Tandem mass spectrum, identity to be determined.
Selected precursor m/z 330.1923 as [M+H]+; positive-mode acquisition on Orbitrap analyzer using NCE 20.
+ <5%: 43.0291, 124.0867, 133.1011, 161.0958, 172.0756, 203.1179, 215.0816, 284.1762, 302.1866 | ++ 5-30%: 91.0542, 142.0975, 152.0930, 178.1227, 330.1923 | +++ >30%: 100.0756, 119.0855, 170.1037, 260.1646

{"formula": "C17H23N5O2", "smiles": "CCC(CC(=O)N1CCC(O)(c2nn[nH]n2)CC1)c1ccccc1"}
